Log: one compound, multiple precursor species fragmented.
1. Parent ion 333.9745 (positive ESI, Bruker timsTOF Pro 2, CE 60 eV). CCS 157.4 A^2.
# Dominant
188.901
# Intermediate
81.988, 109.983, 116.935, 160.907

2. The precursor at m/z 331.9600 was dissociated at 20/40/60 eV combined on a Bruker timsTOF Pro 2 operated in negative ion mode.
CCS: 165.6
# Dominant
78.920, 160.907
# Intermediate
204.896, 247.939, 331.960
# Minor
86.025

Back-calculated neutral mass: 332.9672 from 333.9745 as [M+H]+, 332.9673 from 331.9600 as [M-H]-.
1. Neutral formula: C11H12BrNO4S
2. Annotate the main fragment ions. from the [M-H]- precursor, 247.939 C7H7BrNO2S-; 160.907 C4H2BrS-; 86.025 C3H4NO2-; 78.920 Br-
3. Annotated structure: O=C(O)CC1CN(C(=O)c2sccc2Br)CCO1
4. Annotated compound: 2-[4-(3-bromothiophene-2-carbonyl)morpholin-2-yl]acetic acid
